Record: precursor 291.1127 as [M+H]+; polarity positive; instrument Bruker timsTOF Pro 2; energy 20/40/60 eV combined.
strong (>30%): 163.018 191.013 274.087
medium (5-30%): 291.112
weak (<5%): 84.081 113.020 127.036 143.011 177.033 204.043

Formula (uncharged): C13H14F4N2O. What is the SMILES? NCC1CCCN1C(=O)c1cccc(C(F)(F)F)c1F.
